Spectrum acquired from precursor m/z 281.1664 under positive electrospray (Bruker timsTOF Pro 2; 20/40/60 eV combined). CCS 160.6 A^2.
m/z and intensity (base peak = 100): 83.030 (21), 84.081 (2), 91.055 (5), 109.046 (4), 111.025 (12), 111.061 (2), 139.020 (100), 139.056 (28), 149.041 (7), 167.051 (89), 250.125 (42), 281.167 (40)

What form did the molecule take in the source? [M+H]+. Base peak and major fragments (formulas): 250.125 C14H17FNO2+; 167.051 C9H8FO2+; 139.056 C8H8FO+; 139.020 C7H4FO2+; 83.030 C5H4F+. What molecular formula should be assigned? C15H21FN2O2. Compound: 1-(2-ethoxy-3-fluorobenzoyl)-N-methylpiperidin-3-amine. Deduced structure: O=C(c1cccc(F)c1OCC)N1CCCC(NC)C1.
